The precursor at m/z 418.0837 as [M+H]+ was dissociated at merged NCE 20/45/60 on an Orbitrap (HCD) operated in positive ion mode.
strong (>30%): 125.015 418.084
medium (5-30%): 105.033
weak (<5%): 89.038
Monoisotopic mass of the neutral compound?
417.0768
Formula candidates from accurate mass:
C15H26ClFNO3PS2 (0.0 ppm), C24H16ClNO4 (-0.9 ppm), C13H22F2N3O4PS2 (+1.6 ppm), C25H11N3O4 (+3.5 ppm); 123 CHNOPSFCl formulas within 5 ppm
Provide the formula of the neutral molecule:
C24H16ClNO4
Motif-indicating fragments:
125.015 = chlorobenzyl; 105.033 = benzoyl
Canonical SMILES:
c1cc(Cn2cc(C(=O)c3ccccc3)c(=O)c3cc4c(cc32)OCO4)ccc1Cl
